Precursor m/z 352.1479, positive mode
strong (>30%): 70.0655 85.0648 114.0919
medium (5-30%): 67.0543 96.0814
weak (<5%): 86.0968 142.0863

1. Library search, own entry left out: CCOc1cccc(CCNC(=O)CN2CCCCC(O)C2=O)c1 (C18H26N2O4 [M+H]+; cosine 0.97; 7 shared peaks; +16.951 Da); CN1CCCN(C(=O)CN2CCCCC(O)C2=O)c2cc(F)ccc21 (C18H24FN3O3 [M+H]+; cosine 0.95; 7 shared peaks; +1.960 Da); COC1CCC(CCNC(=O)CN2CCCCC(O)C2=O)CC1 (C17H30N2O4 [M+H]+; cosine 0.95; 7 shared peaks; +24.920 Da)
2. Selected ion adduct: [M+H]+
3. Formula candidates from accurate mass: C14H20F3N3O4 (+0.1 ppm), C13H25ClF3NO4 (-5.1 ppm), C12H19F6N3O2 (+7.1 ppm); 63 CHNOPSFCl formulas within 10 ppm
4. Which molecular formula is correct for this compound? C14H20F3N3O4
5. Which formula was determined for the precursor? C14H21F3N3O4+
6. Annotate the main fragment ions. 142.0863 C7H12NO2+; 114.0919 C6H12NO+; 96.0814 C6H10N+; 86.0968 C5H12N+; 85.0648 C5H9O+; 70.0655 C4H8N+; 67.0543 C5H7+
7. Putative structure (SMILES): O=C(CN1CCCCC(O)C1=O)N1CCN(CC(F)(F)F)C(=O)C1
8. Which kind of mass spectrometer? Bruker timsTOF Pro 2
9. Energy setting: 60 eV
10. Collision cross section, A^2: 171.5
